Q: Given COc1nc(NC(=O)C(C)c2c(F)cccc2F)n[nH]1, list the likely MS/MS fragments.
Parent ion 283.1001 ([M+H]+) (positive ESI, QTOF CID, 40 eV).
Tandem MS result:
moz = 115.062 abundance = 100 ann = C3H7N4O+; moz = 100.039 abundance = 49; moz = 141.052 abundance = 18 ann = C8H7F2+; moz = 121.045 abundance = 6
Collision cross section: 155.4
